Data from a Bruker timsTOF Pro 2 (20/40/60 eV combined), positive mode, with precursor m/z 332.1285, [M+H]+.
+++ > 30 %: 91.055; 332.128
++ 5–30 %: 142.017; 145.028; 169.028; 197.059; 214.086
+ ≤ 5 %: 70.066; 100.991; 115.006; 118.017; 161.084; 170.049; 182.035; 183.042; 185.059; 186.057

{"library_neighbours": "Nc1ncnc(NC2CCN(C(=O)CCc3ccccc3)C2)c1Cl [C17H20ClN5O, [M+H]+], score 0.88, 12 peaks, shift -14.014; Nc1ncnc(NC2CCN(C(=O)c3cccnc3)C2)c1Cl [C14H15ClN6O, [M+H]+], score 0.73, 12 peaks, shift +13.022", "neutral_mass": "331.1200", "formula": "C16H18ClN5O", "fragments": "214.086 C8H13ClN5+, 169.028 C6H6ClN4+, 91.055 C7H7+", "smiles": "Nc1ncnc(NC2CCN(C(=O)Cc3ccccc3)C2)c1Cl"}
